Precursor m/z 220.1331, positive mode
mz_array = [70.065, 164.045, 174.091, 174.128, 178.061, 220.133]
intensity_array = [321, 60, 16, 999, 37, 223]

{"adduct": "[M+H]+", "candidate_formulas": "C13H17NO2 (-0.5 ppm), C8H18ClN5 (+3.4 ppm), C6H17N7S (-3.6 ppm)", "formula": "C13H17NO2", "fragments": "174.128 C12H16N+; 70.065 C4H8N+", "neutral_losses": "CH2O2 (formic acid (or H2O + CO)) to 174.128", "smiles": "C1C(c2ccccc2)CCN(C)C1C(=O)O", "instrument": "Orbitrap ID-X", "collision_energy": "NCE 30%"}
